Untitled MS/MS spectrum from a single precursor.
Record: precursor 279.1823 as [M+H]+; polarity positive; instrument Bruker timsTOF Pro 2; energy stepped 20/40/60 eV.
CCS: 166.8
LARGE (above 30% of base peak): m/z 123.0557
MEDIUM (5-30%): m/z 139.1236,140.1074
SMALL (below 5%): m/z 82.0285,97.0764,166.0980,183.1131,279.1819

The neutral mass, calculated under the [M+H]+ assumption, is 279.1823 - 1.0073 = 278.1750 Da.
Candidates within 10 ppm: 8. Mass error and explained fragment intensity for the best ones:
C11H23FN4O3 -1.4 ppm, 29%
C14H22N4O2 +2.7 ppm, 100%
C12H27N2O3P -3.3 ppm, 29%
C9H23ClN8 +5.8 ppm, 90%
C11H26N4O2S -9.4 ppm, 29%
Fragments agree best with C14H22N4O2, which has 6 rings plus double bonds and a +2.7 ppm error.
The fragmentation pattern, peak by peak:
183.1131 C9H15N2O2+, loss of C5H8N2
140.1074 C8H14NO+, loss of C6H9N3O
139.1236 C8H15N2+, loss of C6H8N2O2
123.0557 C6H7N2O+, loss of C8H16N2O
Interpreted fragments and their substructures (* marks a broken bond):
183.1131 *C(=O)NCCN1CCCCCC1=O
140.1074 *CCN1CCCCCC1=O
123.0557 *C(=O)c1cnn(C)c1C
Result: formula C14H22N4O2, SMILES Cc1c(C(=O)NCCN2CCCCCC2=O)cnn1C
